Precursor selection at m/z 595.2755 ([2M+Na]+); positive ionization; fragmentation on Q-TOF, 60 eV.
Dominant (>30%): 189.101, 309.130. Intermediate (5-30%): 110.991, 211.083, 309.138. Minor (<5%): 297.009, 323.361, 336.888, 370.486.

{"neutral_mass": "286.1430", "formula": "C15H18N4O2", "rdbe": "9", "smiles": "CCCn1c(=O)n(Cc2noc(CC)n2)c2ccccc21", "name": "1-[(5-ethyl-1,2,4-oxadiazol-3-yl)methyl]-3-propyl-2,3-dihydro-1H-1,3-benzodiazol-2-one"}
